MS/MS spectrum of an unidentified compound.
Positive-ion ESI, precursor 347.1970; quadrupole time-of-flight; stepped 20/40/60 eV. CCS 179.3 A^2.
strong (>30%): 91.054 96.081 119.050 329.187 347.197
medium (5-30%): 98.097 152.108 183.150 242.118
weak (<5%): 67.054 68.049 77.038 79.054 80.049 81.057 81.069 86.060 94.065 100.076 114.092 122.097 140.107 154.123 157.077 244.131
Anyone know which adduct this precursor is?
[M+H]+
Losses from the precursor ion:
H2O (water) to 329.187
Neutral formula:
C19H26N2O4
Structure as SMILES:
O=C(C1COc2ccccc21)N1CCC(O)(CN2CCOCC2)CC1
